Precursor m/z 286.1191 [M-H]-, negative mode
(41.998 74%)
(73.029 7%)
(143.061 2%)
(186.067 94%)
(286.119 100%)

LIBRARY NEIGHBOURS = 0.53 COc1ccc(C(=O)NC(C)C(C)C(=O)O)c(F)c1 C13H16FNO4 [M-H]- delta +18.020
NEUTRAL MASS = 287.1270
FORMULA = C15H17N3O3
SMILES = CC(NC(=O)c1ccc(-n2cccn2)cc1)C(C)C(=O)O
INSTRUMENT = Orbitrap ID-X
COLLISION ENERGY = NCE 20/30/60 merged
